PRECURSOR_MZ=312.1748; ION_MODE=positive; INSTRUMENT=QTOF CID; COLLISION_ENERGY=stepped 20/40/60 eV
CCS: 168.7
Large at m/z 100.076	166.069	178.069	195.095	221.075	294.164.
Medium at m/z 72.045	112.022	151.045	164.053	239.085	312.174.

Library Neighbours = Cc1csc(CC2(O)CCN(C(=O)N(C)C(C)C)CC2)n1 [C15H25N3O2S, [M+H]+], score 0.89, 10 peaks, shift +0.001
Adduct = [M+H]+
Neutral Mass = 311.1667
Candidate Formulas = C15H25N3O2S (+2.5 ppm), C12H24ClF2N5 (-4.2 ppm), C17H26ClNO2 (+7.4 ppm), C8H22FN9OS (+7.4 ppm), C15H22FN3O3 (+9.7 ppm); 24 CHNOPSFCl formulas within 10 ppm
Formula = C15H25N3O2S
Precursor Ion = C15H26N3O2S+
Fragments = 294.164 C15H24N3OS+, 239.085 C11H15N2O2S+, 221.075 C11H13N2OS+, 195.095 C10H15N2S+, 178.069 C10H12NS+, 166.069 C9H12NS+, 100.076 C5H10NO+, 72.045 C3H6NO+
Smiles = CCN(CC)C(=O)N1CCC(O)(Cc2nc(C)cs2)CC1
Name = N,N-diethyl-4-hydroxy-4-[(4-methyl-1,3-thiazol-2-yl)methyl]piperidine-1-carboxamide
